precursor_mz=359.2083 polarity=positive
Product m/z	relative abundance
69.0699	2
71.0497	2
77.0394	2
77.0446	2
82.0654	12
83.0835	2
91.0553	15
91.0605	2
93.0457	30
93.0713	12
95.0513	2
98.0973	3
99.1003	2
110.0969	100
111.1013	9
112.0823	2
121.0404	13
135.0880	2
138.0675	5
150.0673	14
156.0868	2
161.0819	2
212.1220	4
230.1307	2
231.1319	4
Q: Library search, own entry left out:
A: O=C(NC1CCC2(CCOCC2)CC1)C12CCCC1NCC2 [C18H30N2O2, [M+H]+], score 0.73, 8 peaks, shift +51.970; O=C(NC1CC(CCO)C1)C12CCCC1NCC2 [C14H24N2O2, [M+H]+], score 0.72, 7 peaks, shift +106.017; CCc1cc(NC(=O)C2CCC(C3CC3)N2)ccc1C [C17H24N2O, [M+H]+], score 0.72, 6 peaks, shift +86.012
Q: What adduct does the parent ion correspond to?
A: [M+H]+
Q: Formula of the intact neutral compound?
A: C19H26N4O3
Q: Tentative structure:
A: C1CCC1(O)CC(=O)NC1CCN(C(=O)c2cnc(C)cn2)C12CCC2
Q: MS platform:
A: Bruker timsTOF Pro 2
Q: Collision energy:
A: 40 eV
Q: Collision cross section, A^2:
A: 185.6
